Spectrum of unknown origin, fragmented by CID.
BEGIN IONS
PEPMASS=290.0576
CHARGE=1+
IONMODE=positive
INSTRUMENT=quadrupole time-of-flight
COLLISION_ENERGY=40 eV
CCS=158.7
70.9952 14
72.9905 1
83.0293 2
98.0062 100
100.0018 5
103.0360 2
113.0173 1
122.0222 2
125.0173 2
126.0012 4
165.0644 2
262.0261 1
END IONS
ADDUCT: [M+H]+
NEUTRAL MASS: 289.0497
PRECURSOR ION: C11H11F3N3OS+
FRAGMENTS: 98.0062 C4H4NS+
FORMULA: C11H10F3N3OS
RDBE: 7
GROUPS: thiazole; trifluoromethyl
SMILES: FC(F)(F)C1(c2noc(Cc3cscn3)n2)CCC1
NAME: 5-[(1,3-thiazol-4-yl)methyl]-3-[1-(trifluoromethyl)cyclobutyl]-1,2,4-oxadiazole
